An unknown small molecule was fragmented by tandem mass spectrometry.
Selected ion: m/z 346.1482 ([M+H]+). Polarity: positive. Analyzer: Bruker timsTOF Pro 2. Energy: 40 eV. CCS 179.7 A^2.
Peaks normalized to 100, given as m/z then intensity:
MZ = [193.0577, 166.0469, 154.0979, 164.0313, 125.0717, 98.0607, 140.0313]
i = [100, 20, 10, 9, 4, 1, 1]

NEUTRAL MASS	345.1401
PRECURSOR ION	C17H18F2N5O+
FRAGMENTS	193.0577 C10H7F2N2+, 164.0313 C9H4F2N+, 154.0979 C7H12N3O+
FORMULA	C17H17F2N5O
RDBE	11
GROUPS	tertiary amine; benzene ring; pyrrolidine; pyrazole; aryl fluoride
SMILES	Cc1noc(C2CCN(Cc3c[nH]nc3-c3c(F)cccc3F)C2)n1
NAME	5-(1-{[3-(2,6-difluorophenyl)-1H-pyrazol-4-yl]methyl}pyrrolidin-3-yl)-3-methyl-1,2,4-oxadiazole
